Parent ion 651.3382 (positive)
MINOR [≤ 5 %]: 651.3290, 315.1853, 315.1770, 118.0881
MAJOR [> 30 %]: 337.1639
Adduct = [2M+Na]+
Formula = C17H22N4O2
Name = 1-(1-{1-[(4-methoxyphenyl)methyl]-1H-pyrazole-4-carbonyl}pyrrolidin-3-yl)methanamine
Smiles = COc1ccc(Cn2cc(C(=O)N3CCC(CN)C3)cn2)cc1
Instrument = Bruker timsTOF Pro 2
Collision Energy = 20 eV
Ccs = 238.6
